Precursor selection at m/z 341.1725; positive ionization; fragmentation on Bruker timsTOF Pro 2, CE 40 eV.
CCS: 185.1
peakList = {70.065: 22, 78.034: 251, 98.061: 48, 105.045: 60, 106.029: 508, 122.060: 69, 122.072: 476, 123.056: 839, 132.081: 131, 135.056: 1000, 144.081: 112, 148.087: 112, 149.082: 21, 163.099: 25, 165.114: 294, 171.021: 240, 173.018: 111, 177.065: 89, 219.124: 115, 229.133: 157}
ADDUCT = [M+H]+
FORMULA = C17H20N6O2
SMILES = n1cccnc1N1CCN(C(=O)CCNC(=O)c2ccccn2)CC1
NAME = N-{3-oxo-3-[4-(pyrimidin-2-yl)piperazin-1-yl]propyl}pyridine-2-carboxamide
